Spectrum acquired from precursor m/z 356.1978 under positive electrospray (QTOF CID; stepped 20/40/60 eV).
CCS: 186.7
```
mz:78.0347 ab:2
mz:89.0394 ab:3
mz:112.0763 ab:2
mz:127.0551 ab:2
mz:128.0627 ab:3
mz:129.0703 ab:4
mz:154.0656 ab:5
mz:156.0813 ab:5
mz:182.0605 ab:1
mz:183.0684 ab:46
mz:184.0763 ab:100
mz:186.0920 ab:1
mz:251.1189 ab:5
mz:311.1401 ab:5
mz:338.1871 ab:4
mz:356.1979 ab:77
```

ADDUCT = [M+H]+
FORMULA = C20H25N3O3
FRAGMENTS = 338.1871 C20H24N3O2+; 311.1401 C18H19N2O3+; 251.1189 C16H15N2O+; 184.0763 C12H10NO+; 183.0684 C12H9NO+; 156.0813 C11H10N+; 154.0656 C11H8N+; 89.0394 C7H5+
SMILES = CN(C)C(=O)CC1CN(Cc2cccc(Oc3ccccn3)c2)CC1O
